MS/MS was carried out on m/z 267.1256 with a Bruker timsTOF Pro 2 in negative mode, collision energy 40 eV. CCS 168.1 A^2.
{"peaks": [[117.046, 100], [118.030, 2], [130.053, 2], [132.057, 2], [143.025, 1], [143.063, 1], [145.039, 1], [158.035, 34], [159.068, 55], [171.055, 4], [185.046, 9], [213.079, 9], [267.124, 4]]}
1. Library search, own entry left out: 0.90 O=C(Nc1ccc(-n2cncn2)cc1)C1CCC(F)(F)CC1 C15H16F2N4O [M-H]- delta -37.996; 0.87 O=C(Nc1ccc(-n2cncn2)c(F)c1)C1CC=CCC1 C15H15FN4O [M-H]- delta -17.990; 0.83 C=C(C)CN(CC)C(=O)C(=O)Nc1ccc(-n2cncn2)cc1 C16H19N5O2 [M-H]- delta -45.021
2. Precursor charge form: [M-H]-
3. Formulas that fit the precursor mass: C15H16N4O (+1.7 ppm), C15H24S2 (+3.5 ppm), C10H16F4N4 (+6.6 ppm), C8H13FN10 (+7.5 ppm), C11H22ClFN2O2 (-9.4 ppm); 18 CHNOPSFCl formulas within 10 ppm
4. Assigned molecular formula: C15H16N4O
5. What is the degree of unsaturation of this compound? 10
6. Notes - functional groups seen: amide; benzene ring
7. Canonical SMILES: O=C(Nc1ccc(-n2cncn2)cc1)C1CC=CCC1
8. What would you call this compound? N-[4-(1H-1,2,4-triazol-1-yl)phenyl]cyclohex-3-ene-1-carboxamide
